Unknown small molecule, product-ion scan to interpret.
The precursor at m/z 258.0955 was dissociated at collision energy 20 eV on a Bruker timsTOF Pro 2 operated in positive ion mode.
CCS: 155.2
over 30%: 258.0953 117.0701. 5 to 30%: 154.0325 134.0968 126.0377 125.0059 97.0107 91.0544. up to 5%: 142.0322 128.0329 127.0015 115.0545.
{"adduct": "[M+H-H2O]+", "formula": "C15H17NO2S", "groups": "amide, alcohol, benzene ring, thiophene", "smiles": "O=C(Cc1cccs1)NCC(O)Cc1ccccc1"}
